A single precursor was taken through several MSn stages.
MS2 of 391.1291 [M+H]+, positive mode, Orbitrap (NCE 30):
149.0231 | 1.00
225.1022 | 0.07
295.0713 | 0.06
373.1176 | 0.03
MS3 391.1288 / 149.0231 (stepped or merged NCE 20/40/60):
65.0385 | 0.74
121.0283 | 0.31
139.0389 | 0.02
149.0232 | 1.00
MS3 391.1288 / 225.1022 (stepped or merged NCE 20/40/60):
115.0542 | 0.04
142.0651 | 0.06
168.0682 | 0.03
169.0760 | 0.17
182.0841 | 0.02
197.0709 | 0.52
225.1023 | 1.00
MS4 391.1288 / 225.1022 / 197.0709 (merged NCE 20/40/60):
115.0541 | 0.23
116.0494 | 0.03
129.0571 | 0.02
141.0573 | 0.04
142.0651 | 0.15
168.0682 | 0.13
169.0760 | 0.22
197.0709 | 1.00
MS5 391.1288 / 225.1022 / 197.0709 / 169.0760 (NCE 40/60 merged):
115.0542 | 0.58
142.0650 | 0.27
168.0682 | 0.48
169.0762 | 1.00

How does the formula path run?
C22H19N2O5+, minus C14H14N2O2 gives C8H5O3+
C22H19N2O5+, minus C8H6O4 gives C14H13N2O+, minus C2H4 gives C12H9N2O+, minus CO gives C11H9N2+
FORMULA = C22H18N2O5
SMILES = O=C(Nc1ccc2c(c1)N(C(=O)c1ccco1)CCC2)c1ccc2c(c1)OCO2
